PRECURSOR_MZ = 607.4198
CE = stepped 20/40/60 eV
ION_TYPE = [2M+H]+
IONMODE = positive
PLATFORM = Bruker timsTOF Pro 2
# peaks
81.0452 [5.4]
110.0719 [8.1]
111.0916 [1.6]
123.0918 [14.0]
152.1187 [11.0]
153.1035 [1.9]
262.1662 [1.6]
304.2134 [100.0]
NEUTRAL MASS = 303.2059
FORMULA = C16H25N5O
FRAGMENTS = 304.2134 C16H26N5O+; 152.1187 C8H14N3+; 123.0918 C7H11N2+; 110.0719 C5H8N3+; 81.0452 C4H5N2+
RDBE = 7
SMILES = CC(C)n1cncc1CNCC1CCCOC1c1cn[nH]c1
